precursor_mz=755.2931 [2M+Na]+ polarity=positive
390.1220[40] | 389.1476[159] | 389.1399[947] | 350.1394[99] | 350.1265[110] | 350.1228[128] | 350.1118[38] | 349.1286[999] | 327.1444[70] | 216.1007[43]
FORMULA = C17H20F2N4O3
PRECURSOR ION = C34H40F4N8NaO6+
RDBE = 9
SMILES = Cn1cc(NC(=O)NCC2(c3ccccc3)COCCO2)c(C(F)F)n1
NAME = 3-[3-(difluoromethyl)-1-methyl-1H-pyrazol-4-yl]-1-[(2-phenyl-1,4-dioxan-2-yl)methyl]urea
INSTRUMENT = Bruker timsTOF Pro 2
COLLISION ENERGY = 60 eV
